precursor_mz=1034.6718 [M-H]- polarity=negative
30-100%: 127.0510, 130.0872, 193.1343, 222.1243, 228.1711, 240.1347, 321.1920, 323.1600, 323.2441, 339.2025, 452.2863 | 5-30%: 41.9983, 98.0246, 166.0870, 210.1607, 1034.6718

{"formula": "C53H93N7O13", "fragments": "41.9983 CNO-", "diagnostic_ions": "41.9983 = cyanate", "smiles": "CC(C)CCCCCCCCCC1CC(=O)NC(CCC(=O)O)C(=O)NC(CC(C)C)C(=O)NC(CC(C)C)C(=O)NC(C(C)C)C(=O)NC(CC(=O)O)C(=O)NC(CC(C)C)C(=O)NC(CC(C)C)C(=O)O1", "name": "Surfactin", "instrument": "Orbitrap ID-X, MSn scans merged into one pseudo-MS2", "collision_energy": "stepped or merged NCE 20/40/45/60"}
